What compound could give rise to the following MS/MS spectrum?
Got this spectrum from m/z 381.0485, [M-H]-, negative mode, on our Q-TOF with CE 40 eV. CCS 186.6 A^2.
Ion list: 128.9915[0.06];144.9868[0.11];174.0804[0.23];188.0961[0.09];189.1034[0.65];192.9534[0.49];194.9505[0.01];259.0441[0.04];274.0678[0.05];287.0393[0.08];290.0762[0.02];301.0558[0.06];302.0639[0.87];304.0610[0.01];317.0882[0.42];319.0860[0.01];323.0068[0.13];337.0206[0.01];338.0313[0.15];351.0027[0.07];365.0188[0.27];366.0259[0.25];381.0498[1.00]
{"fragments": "365.0188 C16H11ClFN2O3S-; 192.9534 C6H3ClFO2S-; 189.1034 C11H13N2O-", "formula": "C17H16ClFN2O3S", "name": "4-chloro-N-(1,4-dimethyl-2-oxo-1,2,3,4-tetrahydroquinolin-6-yl)-3-fluorobenzene-1-sulfonamide", "smiles": "CC1CC(=O)N(C)c2ccc(NS(=O)(=O)c3ccc(Cl)c(F)c3)cc21"}
